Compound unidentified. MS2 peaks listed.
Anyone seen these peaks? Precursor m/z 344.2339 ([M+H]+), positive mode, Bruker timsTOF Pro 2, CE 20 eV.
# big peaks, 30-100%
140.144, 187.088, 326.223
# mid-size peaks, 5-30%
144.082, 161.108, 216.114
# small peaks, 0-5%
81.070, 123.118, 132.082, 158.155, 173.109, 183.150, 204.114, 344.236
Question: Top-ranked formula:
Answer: C20H29N3O2
Question: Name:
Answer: 1-(2-cyclohexyl-2-hydroxypropyl)-3-[2-(1H-indol-3-yl)ethyl]urea
Question: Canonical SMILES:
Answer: CC(O)(CNC(=O)NCCc1c[nH]c2ccccc12)C1CCCCC1
